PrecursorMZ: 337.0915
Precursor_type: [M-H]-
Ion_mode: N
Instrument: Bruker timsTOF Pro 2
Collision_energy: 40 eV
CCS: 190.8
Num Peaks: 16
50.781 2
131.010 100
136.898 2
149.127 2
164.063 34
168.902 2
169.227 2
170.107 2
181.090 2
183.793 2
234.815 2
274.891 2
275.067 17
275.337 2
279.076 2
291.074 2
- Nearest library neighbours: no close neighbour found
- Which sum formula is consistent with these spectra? C15H13F3N4O2
- Fragmentation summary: 131.010 C6H2F3-
- What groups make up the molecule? amide; benzene ring; pyrrolidine; pyrimidine; aryl fluoride
- Resolved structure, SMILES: Nc1nc(O)cc(C2CCN(C(=O)c3cc(F)c(F)cc3F)C2)n1
- Name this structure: 2-amino-6-[1-(2,4,5-trifluorobenzoyl)pyrrolidin-3-yl]pyrimidin-4-ol
